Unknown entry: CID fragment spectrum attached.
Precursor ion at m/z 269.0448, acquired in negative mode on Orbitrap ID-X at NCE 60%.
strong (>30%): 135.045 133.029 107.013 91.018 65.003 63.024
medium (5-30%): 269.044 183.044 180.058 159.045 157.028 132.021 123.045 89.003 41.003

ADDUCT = [M-H]-
FORMULA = C15H10O5
NAME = genistein
SMILES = O=c1c(-c2ccc(O)cc2)coc2cc(O)cc(O)c12
